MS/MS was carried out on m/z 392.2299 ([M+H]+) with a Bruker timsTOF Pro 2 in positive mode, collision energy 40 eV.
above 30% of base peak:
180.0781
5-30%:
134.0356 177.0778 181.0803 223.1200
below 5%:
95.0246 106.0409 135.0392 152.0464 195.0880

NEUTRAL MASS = 391.2220
PRECURSOR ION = C19H30N5O4+
FRAGMENTS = 223.1200 C10H15N4O2+, 180.0781 C8H10N3O2+, 177.0778 C8H9N4O+, 134.0356 C6H4N3O+
FORMULA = C19H29N5O4
RDBE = 8
GROUPS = amide, morpholine, pyrazole
SMILES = CCOC(Cn1ncc(C(=O)N2CCOCC2c2cccn2C)c1N)OCC
